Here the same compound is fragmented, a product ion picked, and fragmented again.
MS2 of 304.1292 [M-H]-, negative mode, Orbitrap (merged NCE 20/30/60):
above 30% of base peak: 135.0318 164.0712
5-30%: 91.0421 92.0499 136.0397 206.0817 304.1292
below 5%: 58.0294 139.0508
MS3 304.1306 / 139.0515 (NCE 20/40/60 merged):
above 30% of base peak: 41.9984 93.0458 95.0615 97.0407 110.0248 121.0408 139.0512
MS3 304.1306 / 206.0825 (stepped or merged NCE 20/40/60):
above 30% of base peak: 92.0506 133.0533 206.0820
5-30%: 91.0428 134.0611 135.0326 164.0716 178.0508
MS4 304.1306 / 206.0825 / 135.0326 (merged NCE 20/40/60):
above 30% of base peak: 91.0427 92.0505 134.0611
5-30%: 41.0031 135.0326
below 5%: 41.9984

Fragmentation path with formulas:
C15H18N3O4-, minus C9H11NO2 gives C6H7N2O2-
C15H18N3O4-, minus C4H6N2O gives C11H12NO3-, minus C4H7O gives C7H5NO2-
Formula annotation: C15H19N3O4. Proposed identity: Ethyl 2-[[2-(3-oxopiperazin-2-yl)acetyl]amino]benzoate. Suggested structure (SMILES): CCOC(=O)c1ccccc1NC(=O)CC1NCCNC1=O.
